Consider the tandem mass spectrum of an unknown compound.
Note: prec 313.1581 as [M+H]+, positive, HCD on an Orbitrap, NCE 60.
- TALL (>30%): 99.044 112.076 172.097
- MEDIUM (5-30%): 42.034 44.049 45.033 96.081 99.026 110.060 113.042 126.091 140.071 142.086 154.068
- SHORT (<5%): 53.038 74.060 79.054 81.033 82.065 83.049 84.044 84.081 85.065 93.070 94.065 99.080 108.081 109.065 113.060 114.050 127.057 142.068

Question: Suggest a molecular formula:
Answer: C15H24N2O3S
Question: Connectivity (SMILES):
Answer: COC1(C(=O)O)CCN(Cc2nc(C(C)(C)C)cs2)CC1
